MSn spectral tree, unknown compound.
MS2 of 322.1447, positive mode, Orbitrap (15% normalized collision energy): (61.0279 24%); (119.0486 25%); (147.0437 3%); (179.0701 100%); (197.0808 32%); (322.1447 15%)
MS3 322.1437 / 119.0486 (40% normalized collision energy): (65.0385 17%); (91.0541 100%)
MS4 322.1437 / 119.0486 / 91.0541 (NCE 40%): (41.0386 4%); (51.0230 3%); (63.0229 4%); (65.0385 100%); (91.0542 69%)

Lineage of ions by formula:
C20H20NO3+, minus C12H13NO2 gives C8H7O+, minus CO gives C7H7+
Question: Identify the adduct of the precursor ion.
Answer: [M+H]+
Question: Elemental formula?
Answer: C20H19NO3
Question: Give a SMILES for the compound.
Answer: c1cccc(C(=O)Nc2cccc3ccccc23)c1OCCOC
Question: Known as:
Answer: 2-(2-methoxyethoxy)-N-(1-naphthyl)benzamide
